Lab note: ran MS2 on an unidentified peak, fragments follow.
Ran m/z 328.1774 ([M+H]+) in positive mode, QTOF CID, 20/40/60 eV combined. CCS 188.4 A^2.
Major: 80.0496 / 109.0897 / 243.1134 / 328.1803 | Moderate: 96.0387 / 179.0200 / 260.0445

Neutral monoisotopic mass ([M+H]+): 328.1774 - 1.0073 = 327.1701 Da
With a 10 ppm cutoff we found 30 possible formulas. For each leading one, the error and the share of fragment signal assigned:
C17H21N5O2 +1.8 ppm, 92%
C12H21F4N5O +5.8 ppm, 95%
C15H20F3N5 +9.3 ppm, 95%
Peak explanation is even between C17H21N5O2 and C15H20F3N5. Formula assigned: C17H21N5O2 (+1.8 ppm, RDBE 10).
Observed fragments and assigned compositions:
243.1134 C14H15N2O2+, loss of C3H7N3
109.0897 C7H11N+, loss of C10H11N4O2
80.0496 C5H6N+, loss of C12H16N4O2
Substructure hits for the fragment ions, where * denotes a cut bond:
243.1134 *C1CN(CCOc2ccc(C#N)cc2)CC1OC
Spectrum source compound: COC1CN(CCOc2ccc(C#N)cc2)CC1c1cn(C)nn1, C17H21N5O2.
